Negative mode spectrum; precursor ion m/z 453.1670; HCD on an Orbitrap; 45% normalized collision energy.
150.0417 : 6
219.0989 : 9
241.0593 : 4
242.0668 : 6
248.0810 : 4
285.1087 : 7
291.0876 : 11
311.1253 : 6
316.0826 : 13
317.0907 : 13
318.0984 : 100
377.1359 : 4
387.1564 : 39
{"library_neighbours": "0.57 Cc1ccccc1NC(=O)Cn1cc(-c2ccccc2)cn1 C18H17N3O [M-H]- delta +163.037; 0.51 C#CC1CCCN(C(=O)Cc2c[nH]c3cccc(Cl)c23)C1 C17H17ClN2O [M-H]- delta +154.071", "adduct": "[M-H]-", "candidate_formulas": "C12H24ClF5N10O (-0.1 ppm), C18H32Cl2N4O5 (-1.5 ppm), C25H22N6O3 (-2.3 ppm), C15H31ClF3N4O4P (+4.2 ppm); 124 CHNOPSFCl formulas within 5 ppm", "formula": "C25H22N6O3", "smiles": "CC#CC(=O)N1CCC(n2c(=O)n(-c3ccc(Oc4ccccc4)cc3)c3c(N)ncnc32)C1", "name": "Tirabrutinib"}
